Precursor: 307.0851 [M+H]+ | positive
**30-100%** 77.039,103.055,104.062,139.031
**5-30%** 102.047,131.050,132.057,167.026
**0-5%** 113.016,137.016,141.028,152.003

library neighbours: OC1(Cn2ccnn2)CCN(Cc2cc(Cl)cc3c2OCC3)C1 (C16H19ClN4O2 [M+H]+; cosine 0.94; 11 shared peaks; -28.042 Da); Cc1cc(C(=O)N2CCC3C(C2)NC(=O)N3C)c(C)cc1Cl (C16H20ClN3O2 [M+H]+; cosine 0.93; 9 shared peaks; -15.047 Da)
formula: C15H15ClN2O3
fragments: 167.026 C9H8ClO+; 139.031 C8H8Cl+; 131.050 C9H7O+; 104.062 C8H8+; 103.055 C8H7+; 102.047 C8H6+; 77.039 C6H5+
diagnostic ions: 77.039 = phenyl
groups: imide; tertiary amine; benzene ring; pyrrolidine; aryl chloride
smiles: O=C1NC(=O)C2CN(Cc3cc(Cl)cc4c3OCC4)CC12
instrument: Bruker timsTOF Pro 2
collision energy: 60 eV
ccs: 168.7
